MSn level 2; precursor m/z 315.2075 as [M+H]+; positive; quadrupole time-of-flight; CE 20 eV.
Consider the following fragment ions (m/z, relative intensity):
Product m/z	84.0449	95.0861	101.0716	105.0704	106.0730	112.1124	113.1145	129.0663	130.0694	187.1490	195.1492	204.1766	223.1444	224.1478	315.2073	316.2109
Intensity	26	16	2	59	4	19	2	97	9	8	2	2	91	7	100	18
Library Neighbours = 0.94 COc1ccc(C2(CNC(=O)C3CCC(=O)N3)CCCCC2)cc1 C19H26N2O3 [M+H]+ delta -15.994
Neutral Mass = 314.1994
Candidate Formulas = C19H26N2O2 (+2.5 ppm), C13H28F2N2O4 (-4.7 ppm), C14H26F4N2O (+6.7 ppm); 18 CHNOPSFCl formulas within 10 ppm
Formula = C19H26N2O2
Smiles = Cc1ccccc1C1(CNC(=O)C2CCC(=O)N2)CCCCC1
Name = N-{[1-(2-methylphenyl)cyclohexyl]methyl}-5-oxopyrrolidine-2-carboxamide
